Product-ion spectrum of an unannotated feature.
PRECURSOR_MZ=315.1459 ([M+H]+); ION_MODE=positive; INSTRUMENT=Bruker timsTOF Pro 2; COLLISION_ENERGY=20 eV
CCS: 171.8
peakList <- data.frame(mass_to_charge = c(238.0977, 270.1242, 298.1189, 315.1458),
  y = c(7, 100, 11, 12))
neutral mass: 314.1379
precursor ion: C16H19N4O3+
fragments: 298.1189 C16H16N3O3+; 270.1242 C15H16N3O2+; 238.0977 C14H12N3O+
neutral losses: H3N (ammonia) to 298.1189, CH3NO (formamide (or NH3 + CO)) to 270.1242
formula: C16H18N4O3
rdbe: 10
groups: amide; methoxy; benzene ring; pyrrolidine; pyrimidine
smiles: COC1CC(C(N)=O)N(c2nccc(Oc3ccccc3)n2)C1
